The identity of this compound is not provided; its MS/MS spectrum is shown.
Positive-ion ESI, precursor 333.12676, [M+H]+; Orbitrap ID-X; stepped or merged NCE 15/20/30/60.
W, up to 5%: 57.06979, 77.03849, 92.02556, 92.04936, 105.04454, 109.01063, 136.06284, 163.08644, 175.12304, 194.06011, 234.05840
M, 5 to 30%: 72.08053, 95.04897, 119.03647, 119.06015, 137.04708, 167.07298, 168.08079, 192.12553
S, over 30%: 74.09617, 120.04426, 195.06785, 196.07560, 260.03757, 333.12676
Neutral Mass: 332.1195
Fragments: 260.03757 C13H10NO3S+, 192.12553 C11H16N2O+, 175.12304 C11H15N2+, 120.04426 C7H6NO+, 119.06015 C7H7N2+, 119.03647 C7H5NO+, 74.09617 C4H12N+, 72.08053 C4H10N+
Formula: C17H20N2O3S
Name: N-(sec-butyl)-2-[(phenylsulfonyl)amino]benzamide
Smiles: C(C)(CC)NC(=O)c1ccccc1NS(=O)(=O)c1ccccc1
